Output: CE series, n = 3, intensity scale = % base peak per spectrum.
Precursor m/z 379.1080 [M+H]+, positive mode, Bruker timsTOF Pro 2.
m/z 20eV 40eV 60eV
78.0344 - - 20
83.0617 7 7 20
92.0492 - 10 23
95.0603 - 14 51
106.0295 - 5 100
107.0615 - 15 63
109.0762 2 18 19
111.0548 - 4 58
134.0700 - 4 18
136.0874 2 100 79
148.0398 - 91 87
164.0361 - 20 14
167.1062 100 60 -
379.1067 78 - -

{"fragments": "148.0398 C8H6NO2+; 136.0874 C7H10N3+; 134.0700 C7H8N3+; 111.0548 C5H7N2O+; 109.0762 C6H9N2+; 107.0615 C6H7N2+; 106.0295 C6H4NO+; 95.0603 C5H7N2+", "formula": "C16H18N4O5S", "smiles": "Cn1cc(C2CN(S(=O)(=O)c3ccc4c(c3)NC(=O)CO4)CCO2)cn1"}
